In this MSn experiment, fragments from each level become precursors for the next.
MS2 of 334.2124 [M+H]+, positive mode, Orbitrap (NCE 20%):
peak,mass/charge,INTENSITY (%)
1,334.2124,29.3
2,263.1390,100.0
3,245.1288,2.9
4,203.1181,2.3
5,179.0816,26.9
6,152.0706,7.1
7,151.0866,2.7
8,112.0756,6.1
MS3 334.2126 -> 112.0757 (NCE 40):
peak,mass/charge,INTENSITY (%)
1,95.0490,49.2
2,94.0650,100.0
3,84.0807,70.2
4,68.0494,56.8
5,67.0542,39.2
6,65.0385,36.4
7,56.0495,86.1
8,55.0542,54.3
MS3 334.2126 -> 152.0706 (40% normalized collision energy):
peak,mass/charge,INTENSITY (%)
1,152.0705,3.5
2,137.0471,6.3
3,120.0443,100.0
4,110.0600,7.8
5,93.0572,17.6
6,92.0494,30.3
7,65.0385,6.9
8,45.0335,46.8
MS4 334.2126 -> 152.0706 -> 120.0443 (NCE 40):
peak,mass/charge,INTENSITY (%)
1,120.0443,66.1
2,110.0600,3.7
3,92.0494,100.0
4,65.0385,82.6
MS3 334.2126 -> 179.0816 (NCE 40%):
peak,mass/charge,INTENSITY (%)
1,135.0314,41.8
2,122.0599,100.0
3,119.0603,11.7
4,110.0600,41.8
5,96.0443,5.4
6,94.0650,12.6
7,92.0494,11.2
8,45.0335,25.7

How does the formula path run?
C18H28N3O3+ -(C12H18N2O2)-> C6H10NO+
C18H28N3O3+ -(C10H18N2O)-> C8H10NO2+ -(CH4O)-> C7H6NO+
C18H28N3O3+ -(C9H17NO)-> C9H11N2O2+
Formula: C18H27N3O3
Smiles: COC(=O)C(c1cccnc1)N1CCC(CO)(NCC2CC2)CC1
